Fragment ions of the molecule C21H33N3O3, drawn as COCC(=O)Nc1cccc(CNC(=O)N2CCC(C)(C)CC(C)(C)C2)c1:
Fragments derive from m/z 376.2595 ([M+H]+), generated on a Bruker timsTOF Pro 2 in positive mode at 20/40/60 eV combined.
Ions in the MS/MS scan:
strong (>30%): 156.1753 376.2602
medium (5-30%): 182.1546 150.0919 178.0868 118.0655 83.0492
weak (<5%): 120.0813
CCS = 192.8
